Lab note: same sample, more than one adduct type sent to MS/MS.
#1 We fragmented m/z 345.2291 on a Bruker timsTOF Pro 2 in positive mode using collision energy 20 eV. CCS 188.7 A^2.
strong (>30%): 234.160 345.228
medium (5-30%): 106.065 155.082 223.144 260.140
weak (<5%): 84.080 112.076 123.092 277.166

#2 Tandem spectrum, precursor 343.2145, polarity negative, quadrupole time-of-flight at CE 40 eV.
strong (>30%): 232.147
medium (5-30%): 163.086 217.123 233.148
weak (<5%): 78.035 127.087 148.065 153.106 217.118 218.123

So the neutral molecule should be 344.2218 from 345.2291 as [M+H]+; 344.2218 from 343.2145 as [M-H]-.
- Proposed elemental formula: C19H28N4O2
- Identify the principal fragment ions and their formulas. from the [M+H]+ precursor, 260.140 C14H18N3O2+, 234.160 C13H20N3O+, 223.144 C12H19N2O2+, 155.082 C7H11N2O2+, 106.065 C7H8N+
- What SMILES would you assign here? CC(NC(=O)C1CCCN(C(=O)NC2CCCC2)C1)c1ccncc1
